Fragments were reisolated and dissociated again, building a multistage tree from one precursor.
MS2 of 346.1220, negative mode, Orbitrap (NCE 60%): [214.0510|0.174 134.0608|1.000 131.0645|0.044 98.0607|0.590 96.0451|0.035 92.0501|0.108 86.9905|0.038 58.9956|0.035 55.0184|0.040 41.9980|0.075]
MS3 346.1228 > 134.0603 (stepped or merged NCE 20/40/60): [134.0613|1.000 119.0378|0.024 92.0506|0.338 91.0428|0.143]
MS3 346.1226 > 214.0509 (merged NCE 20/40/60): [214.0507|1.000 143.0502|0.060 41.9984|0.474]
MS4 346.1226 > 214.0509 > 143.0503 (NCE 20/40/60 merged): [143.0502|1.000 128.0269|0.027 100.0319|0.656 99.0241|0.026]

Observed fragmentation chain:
C17H20N3O3S- -(C9H12N2O2S)-> C8H8NO-
C17H20N3O3S- -(C5H12N2S)-> C12H8NO3-
- Which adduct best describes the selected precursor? [M-H]-
- So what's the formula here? C17H21N3O3S
- Propose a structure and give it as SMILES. O=C(CC1SC(=NCC)N(CC)C1=O)Nc1ccc(C(C)=O)cc1
